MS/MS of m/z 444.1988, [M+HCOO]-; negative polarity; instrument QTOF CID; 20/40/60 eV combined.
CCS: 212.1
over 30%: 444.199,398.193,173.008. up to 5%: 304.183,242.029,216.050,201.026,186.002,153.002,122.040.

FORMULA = C19H30FN3O3S
FRAGMENTS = 398.193 C19H29FN3O3S-, 216.050 C9H11FNO2S-, 173.008 C7H6FO2S-, 153.002 C7H5O2S-
SMILES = CC(NC(=O)NC1CCN(C(C)(C)C)CC1)c1ccc(S(C)(=O)=O)c(F)c1
